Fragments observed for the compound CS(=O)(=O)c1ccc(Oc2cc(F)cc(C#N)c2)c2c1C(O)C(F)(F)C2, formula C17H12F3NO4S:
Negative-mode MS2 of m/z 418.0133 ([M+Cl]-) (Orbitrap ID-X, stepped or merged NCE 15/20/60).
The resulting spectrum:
strong (>30%): 418.0119
medium (5-30%): 136.0200 [C7H3FNO-] 362.0285
